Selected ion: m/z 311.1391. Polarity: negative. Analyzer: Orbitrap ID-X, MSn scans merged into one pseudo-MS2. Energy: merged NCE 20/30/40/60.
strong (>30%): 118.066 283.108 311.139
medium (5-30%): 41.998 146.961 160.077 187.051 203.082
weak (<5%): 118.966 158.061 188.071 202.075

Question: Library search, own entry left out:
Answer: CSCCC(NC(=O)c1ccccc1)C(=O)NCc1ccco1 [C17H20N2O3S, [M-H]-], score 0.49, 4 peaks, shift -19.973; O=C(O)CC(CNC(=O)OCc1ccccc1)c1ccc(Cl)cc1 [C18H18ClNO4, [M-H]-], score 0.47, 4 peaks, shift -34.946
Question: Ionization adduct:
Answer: [M-H]-
Question: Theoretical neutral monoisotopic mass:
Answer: 312.1474
Question: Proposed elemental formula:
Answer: C18H20N2O3
Question: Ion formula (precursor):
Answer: C18H19N2O3-
Question: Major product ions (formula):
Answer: 283.108 C16H15N2O3-, 203.082 C11H11N2O2-, 188.071 C11H10NO2-, 187.051 C10H7N2O2-, 160.077 C10H10NO-, 158.061 C10H8NO-, 118.066 C8H8N-, 41.998 CNO-
Question: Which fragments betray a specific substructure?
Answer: 41.998 = cyanate
Question: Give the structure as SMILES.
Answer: CC(=O)Nc1ccc(C2(C(=O)NCc3ccco3)CCC2)cc1
Question: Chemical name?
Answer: 1-(4-ACETAMIDOPHENYL)-N-[(FURAN-2-YL)METHYL]CYCLOBUTANE-1-CARBOXAMIDE
